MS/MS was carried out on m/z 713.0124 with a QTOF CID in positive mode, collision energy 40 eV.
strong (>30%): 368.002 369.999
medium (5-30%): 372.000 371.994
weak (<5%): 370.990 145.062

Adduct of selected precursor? [2M+Na]+
Predicted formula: C13H13Cl2N3O2S
Which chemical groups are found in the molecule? sulfone, benzene ring, aryl chloride
Propose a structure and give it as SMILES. O=S(=O)(Cc1nc(C2CC2)n[nH]1)Cc1c(Cl)cccc1Cl
